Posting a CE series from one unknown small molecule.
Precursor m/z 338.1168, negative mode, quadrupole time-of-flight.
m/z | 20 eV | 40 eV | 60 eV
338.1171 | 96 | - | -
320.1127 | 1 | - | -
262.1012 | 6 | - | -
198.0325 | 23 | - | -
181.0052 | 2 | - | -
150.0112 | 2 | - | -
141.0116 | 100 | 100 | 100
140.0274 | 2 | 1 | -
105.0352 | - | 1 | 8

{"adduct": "[M-H]-", "fragments": "198.0325 C9H9ClNO2-; 141.0116 C7H6ClO-", "formula": "C17H22ClNO4", "smiles": "Cc1cc(Cl)ccc1OCC(=O)NC1CC(O)C12CCOCC2", "name": "2-(4-chloro-2-methylphenoxy)-N-[(1R,3R)-3-hydroxy-7-oxaspiro[3.5]nonan-1-yl]acetamide"}
